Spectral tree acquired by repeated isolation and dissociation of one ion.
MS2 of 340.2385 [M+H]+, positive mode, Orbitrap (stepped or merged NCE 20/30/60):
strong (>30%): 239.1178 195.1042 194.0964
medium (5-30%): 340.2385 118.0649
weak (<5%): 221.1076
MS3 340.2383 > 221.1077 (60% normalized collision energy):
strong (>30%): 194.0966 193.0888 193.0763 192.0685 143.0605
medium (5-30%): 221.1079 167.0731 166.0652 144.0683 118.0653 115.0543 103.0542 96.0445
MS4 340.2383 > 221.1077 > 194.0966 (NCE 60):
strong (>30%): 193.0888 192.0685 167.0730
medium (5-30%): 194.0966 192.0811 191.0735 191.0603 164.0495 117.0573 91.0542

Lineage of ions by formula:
C21H30N3O+ -(C6H17NO)-> C15H13N2+ -(CHN)-> C14H12N+
formula: C21H29N3O
class: Pyridines and derivatives / Pheniramines
name: disopyramide
smiles: CC(C)N(CCC(C(N)=O)(c1ccccc1)c1ccccn1)C(C)C
